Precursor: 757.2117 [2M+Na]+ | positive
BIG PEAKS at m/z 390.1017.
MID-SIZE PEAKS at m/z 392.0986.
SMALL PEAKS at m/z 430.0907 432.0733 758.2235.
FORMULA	C17H22ClN3O2S
INSTRUMENT	Bruker timsTOF Pro 2
COLLISION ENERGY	20 eV
CCS	266.6
